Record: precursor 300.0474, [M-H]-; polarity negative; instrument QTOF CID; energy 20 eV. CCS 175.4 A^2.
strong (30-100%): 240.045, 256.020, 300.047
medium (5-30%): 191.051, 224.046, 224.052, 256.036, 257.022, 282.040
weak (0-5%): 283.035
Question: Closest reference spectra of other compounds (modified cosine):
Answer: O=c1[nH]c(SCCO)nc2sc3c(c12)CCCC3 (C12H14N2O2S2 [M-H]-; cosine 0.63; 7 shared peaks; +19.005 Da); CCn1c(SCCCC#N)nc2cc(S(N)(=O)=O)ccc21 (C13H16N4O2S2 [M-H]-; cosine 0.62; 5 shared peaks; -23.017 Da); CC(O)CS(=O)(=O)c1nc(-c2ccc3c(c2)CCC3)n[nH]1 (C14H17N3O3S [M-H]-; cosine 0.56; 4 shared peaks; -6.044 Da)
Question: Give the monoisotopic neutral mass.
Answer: 301.0555
Question: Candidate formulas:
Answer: C11H15N3O3S2 (-2.7 ppm), C9H20NO4PS2 (-8.2 ppm), C12H13F2N3S2 (+9.2 ppm); 52 CHNOPSFCl formulas within 10 ppm
Question: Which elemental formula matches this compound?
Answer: C11H15N3O3S2
Question: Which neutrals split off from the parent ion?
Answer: H2O (water) to 282.040
Question: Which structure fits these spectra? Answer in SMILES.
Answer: CCn1c(SCCO)nc2cc(S(N)(=O)=O)ccc21
